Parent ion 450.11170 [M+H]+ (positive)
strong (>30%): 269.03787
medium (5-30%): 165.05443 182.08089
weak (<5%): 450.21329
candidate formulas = C23H19N3O5S (-0.3 ppm), C13H23ClF2N5O6P (+0.4 ppm), C19H23F3NO4PS (+1.5 ppm), C18H19F4N3O4S (+2.6 ppm); 144 CHNOPSFCl formulas within 5 ppm
formula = C23H19N3O5S
fragments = 269.03787 C14H9N2O2S+, 182.08089 C9H12NO3+, 165.05443 C9H9O3+
smiles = COc1cccc(OC)c1C(=O)NC(=S)Nc1ccc(-c2nc3ccccc3o2)c(O)c1
name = N-{[4-(1,3-benzoxazol-2-yl)-3-hydroxyphenyl]carbamothioyl}-2,6-dimethoxybenzamide
instrument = Orbitrap ID-X
collision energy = 30% (normalized)
